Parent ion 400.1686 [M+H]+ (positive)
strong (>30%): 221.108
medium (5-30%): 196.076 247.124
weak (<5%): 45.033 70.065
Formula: C21H25N3O3S
Precursor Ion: C21H26N3O3S+
Fragments: 247.124 C17H15N2+; 221.108 C15H13N2+; 70.065 C4H8N+
Class: Benzothiazepines
Smiles: [O-][S+]1c2ccccc2N=C(N2CCN(CCOCCO)CC2)c2ccccc21
Name: Quetiapine Sulfoxide
Instrument: Orbitrap ID-X
Collision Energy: 60% (normalized)
